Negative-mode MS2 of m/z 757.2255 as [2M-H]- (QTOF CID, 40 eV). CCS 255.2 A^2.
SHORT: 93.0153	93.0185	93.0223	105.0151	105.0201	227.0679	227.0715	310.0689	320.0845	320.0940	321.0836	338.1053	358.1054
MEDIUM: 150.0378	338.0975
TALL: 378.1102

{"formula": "C18H19F2N3O2S", "precursor_ion": "C36H37F4N6O4S2-", "smiles": "Cc1nn(Cc2ccccc2)c2sc(C(=O)NCCC(O)C(F)F)cc12"}
